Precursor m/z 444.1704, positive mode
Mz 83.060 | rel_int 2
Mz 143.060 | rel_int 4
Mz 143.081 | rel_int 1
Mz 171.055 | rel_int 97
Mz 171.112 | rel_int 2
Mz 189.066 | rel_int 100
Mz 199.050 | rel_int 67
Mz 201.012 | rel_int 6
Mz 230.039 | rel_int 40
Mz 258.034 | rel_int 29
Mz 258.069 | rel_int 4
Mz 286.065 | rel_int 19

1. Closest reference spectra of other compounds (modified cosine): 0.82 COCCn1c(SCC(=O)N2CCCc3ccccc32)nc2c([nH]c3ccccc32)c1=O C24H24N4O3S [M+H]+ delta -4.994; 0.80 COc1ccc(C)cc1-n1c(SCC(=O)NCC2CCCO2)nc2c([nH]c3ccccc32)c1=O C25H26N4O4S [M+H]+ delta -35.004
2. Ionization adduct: [M+H]+
3. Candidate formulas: C21H25N5O4S (+0.9 ppm), C12H29Cl2F2N7O4 (+1.1 ppm), C22H21N9S (-2.1 ppm), C18H24ClF2N7O2 (-3.8 ppm), C16H25F4N5O3S (+3.8 ppm); 102 CHNOPSFCl formulas within 5 ppm
4. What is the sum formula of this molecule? C21H25N5O4S
5. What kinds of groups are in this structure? amide, carbamate, thioether, benzene ring, indole, piperazine, pyrimidine
6. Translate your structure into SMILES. CCOC(=O)N1CCN(C(=O)CSc2nc3c([nH]c4ccccc43)c(=O)n2CC)CC1
7. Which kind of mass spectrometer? Orbitrap ID-X
8. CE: NCE 60%
